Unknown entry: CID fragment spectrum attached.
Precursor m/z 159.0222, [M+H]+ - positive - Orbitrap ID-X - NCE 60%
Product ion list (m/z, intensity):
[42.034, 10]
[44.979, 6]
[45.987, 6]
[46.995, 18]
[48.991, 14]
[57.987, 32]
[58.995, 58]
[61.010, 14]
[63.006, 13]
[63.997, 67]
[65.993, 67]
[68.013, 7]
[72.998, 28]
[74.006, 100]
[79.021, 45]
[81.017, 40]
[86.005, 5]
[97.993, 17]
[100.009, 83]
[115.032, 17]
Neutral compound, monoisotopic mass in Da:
158.0150
Q: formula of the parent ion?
C5H7N2O2S+
Label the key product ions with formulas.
115.032 C4H7N2S+, 100.009 C3H4N2S+, 97.993 C3H2N2S+
Write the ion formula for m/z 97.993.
C3H2N2S+
Identify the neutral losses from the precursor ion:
CO2 (carbon dioxide) to 115.032
Neutral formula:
C5H6N2O2S
IHD?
4
Which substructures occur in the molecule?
carboxylic acid; aniline nitrogen; thiazole
Predicted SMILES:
CNc1ncc(C(=O)O)s1
